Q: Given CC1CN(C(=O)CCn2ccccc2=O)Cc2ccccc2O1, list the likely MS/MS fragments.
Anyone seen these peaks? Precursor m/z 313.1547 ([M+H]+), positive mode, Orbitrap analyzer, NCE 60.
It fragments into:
55.018	56
58.065	57
96.044	100
107.049	9
112.076	34
150.055	4
